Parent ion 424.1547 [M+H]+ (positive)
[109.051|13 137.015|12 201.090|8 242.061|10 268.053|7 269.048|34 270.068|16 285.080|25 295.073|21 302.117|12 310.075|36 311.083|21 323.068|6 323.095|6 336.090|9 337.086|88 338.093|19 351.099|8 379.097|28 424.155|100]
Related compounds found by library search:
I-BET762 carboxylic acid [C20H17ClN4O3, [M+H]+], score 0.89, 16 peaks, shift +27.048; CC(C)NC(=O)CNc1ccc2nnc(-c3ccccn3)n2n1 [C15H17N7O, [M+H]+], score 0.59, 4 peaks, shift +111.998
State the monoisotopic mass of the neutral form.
423.1462
Which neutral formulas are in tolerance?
C19H23ClFN5O3 (+0.2 ppm), C22H22ClN5O2 (+2.9 ppm), C18H26N5O3PS (-4.7 ppm); 90 CHNOPSFCl formulas within 5 ppm
So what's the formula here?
C22H22ClN5O2
How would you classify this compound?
1,4-benzodiazepines
Which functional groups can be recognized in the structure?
amide, methoxy, benzene ring, aryl chloride
Structure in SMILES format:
CCNC(=O)CC1N=C(c2ccc(Cl)cc2)c2cc(OC)ccc2-n2c(C)nnc21
Instrument:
Orbitrap ID-X
Energy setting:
stepped or merged NCE 20/45/60
